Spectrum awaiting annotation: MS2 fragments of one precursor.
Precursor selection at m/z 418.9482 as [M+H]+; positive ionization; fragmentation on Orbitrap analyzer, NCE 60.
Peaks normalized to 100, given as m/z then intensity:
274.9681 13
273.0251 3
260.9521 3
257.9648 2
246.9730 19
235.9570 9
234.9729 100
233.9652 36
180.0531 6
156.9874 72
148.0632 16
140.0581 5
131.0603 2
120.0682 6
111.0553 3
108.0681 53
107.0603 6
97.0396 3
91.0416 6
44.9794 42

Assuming [M+H]+, what neutral mass results? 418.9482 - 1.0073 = 417.9409 Da.
Allowing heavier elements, C14H12ClIN2OS fits at +1.3 ppm (RDBE 9).
The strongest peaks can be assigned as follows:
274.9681 C8H8IN2O+, loss of C6H5ClS
156.9874 C7H6ClS+, loss of C7H7IN2O
148.0632 C8H8N2O+, loss of C6H5ClIS
108.0681 C6H8N2+, loss of C8H5ClIOS
44.9794 CHS+, loss of C13H12ClIN2O
Give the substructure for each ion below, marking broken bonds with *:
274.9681 *CC(=O)Nc1ncc(I)cc1C
156.9874 *CSc1ccc(Cl)cc1
148.0632 *CC(=O)Nc1ncc(*)cc1C
108.0681 *Nc1ncc(*)cc1C
With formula C14H12ClIN2OS, the structure that explains the spectrum is S(CC(=O)Nc1ncc(I)cc1C)c1ccc(Cl)cc1.
